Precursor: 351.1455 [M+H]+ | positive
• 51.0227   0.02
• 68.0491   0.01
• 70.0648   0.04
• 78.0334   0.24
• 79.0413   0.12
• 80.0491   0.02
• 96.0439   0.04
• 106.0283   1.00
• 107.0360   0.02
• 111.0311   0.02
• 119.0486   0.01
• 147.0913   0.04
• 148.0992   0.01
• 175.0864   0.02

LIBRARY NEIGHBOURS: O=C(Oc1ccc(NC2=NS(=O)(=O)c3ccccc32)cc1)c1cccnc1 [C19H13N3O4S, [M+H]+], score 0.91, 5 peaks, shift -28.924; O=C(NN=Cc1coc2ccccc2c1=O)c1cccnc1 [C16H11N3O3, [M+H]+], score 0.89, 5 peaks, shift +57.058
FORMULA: C19H18N4O3
FRAGMENTS: 147.0913 C9H11N2+, 106.0283 C6H4NO+, 96.0439 C5H6NO+, 79.0413 C5H5N+, 78.0334 C5H4N+, 70.0648 C4H8N+
INSTRUMENT: Orbitrap ID-X
COLLISION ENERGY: NCE 60
